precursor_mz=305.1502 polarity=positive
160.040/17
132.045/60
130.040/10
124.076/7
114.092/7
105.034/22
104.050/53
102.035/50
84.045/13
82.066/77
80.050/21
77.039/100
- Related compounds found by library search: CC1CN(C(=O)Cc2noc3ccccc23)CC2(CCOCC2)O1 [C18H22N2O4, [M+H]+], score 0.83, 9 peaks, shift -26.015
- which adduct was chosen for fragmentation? [M+H]+
- Candidate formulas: C13H21FN2O5 (-1.7 ppm), C16H20N2O4 (+2.0 ppm), C17H16N6 (-2.4 ppm), C14H22F2N2OS (+2.7 ppm), C15H25ClO4 (-4.0 ppm); 29 CHNOPSFCl formulas within 10 ppm
- So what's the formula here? C16H20N2O4
- Groups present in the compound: amide; methoxy; benzene ring; pyrrolidine
- What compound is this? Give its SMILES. COCC1CC(OC)CN1C(=O)Cc1noc2ccccc12
- MS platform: Bruker timsTOF Pro 2
- CE: 60 eV
